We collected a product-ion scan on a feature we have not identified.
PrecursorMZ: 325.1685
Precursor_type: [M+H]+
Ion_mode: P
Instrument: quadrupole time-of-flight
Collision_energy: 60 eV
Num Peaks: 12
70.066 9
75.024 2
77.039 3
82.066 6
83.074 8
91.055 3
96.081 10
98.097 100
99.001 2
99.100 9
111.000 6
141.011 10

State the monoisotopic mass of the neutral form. 324.1605. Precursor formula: C17H26ClN2O2+. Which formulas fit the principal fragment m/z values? 141.011 C7H6ClO+; 111.000 C6H4Cl+; 98.097 C6H12N+; 96.081 C6H10N+; 83.074 C5H9N+; 82.066 C5H8N+; 70.066 C4H8N+. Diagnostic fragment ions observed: 77.039 = phenyl. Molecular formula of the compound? C17H25ClN2O2. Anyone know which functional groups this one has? amide; tertiary amine; benzene ring; piperidine; aryl chloride. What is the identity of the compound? 4-(2-chlorophenoxy)-N-methyl-N-(1-methylpiperidin-4-yl)butanamide. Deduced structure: N1(C)CCC(N(C)C(=O)CCCOc2ccccc2Cl)CC1.
